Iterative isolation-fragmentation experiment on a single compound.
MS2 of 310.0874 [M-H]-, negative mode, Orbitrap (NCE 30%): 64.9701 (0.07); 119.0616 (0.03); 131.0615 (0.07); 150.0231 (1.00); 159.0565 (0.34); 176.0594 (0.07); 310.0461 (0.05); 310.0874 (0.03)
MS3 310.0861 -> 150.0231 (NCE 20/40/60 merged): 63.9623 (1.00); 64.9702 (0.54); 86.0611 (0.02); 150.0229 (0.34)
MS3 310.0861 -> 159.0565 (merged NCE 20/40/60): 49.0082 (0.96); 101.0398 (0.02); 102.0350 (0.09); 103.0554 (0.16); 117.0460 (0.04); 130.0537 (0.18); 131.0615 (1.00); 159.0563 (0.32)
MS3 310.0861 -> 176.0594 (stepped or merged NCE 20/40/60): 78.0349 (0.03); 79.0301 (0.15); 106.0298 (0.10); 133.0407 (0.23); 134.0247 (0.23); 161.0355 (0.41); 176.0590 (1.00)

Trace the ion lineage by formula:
C13H16N3O4S- -(C9H8N2O)-> C4H8NO3S-
C13H16N3O4S- -(C4H9NO3S)-> C9H7N2O-
{"formula": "C13H17N3O4S", "smiles": "C1COCCN1S(=O)(=O)c1ccc(-c2n[nH]c(C)c2C)o1", "name": "4-{[5-(3,4-DIMETHYL-1H-PYRAZOL-5-YL)FURAN-2-YL]SULFONYL}MORPHOLINE"}
